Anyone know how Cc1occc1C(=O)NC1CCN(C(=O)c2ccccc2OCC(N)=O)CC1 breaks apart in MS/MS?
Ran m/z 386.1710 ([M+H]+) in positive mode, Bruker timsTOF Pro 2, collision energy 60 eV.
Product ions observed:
Strong, > 30 % | 121.0291 [C7H5O2+]
Medium, 5–30 % | 93.0344 [C6H5O+]	109.0291 [C6H5O2+]
CCS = 198.5
